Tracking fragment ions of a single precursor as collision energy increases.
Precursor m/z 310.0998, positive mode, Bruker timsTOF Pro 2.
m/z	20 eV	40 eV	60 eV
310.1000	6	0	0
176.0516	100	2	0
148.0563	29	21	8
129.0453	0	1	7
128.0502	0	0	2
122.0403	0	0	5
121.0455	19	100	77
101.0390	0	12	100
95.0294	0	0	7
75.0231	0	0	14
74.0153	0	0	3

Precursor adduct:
[M+H]+
Interpreted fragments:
176.0516 C10H7FNO+; 148.0563 C9H7FN+; 75.0231 C6H3+
Proposed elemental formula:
C17H12FN3O2
Structure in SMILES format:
Cc1ccn(Cc2coc(-c3cccc(F)c3)n2)c(=O)c1C#N
